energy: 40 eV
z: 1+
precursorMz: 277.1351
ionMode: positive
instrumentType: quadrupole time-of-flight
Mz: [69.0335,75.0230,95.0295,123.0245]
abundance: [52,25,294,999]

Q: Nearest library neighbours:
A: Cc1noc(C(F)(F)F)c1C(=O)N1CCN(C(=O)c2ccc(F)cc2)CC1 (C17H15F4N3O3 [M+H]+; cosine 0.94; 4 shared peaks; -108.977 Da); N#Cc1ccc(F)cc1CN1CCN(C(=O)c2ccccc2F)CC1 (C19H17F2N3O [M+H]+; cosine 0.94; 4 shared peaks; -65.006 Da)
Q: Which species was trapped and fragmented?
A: [M+H]+
Q: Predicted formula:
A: C15H17FN2O2
Q: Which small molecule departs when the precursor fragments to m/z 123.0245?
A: C8H14N2O
Q: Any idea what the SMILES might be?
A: O=C(c1ccc(F)cc1)N1CCN(C(=O)C2CC2)CC1
